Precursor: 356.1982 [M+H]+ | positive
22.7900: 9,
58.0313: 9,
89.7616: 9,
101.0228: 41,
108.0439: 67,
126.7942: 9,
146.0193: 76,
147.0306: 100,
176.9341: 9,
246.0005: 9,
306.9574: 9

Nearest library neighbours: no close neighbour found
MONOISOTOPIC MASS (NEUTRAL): 355.1896
Formula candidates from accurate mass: C12H30ClN7OS (-3.3 ppm), C20H25N3O3 (+3.7 ppm), C15H26ClN7O (+6.2 ppm), C14H30ClN3O5 (+9.9 ppm); 42 CHNOPSFCl formulas within 10 ppm
Candidate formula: C20H25N3O3
Degree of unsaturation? 10
Predicted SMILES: Cc1cc(O)nc(C(=O)N(C)CC2OCCN(C)C2c2ccccc2)c1
Which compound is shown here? 6-hydroxy-N,4-dimethyl-N-{[(2S,3S)-4-methyl-3-phenylmorpholin-2-yl]methyl}pyridine-2-carboxamide
Which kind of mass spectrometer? Bruker timsTOF Pro 2
Which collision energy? 60 eV
Collision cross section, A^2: 185.5
